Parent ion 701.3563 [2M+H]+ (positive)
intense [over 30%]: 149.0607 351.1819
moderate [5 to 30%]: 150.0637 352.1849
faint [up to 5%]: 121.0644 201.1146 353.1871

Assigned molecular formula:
C20H22N4O2
Functional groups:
amide; methoxy; benzene ring; pyridine; piperidine
Structure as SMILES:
COc1cc(C(=O)N2CCC(c3nnc4ccccn34)CC2)ccc1C
Instrument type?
Bruker timsTOF Pro 2
Which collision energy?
20/40/60 eV combined
CCS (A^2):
265.9
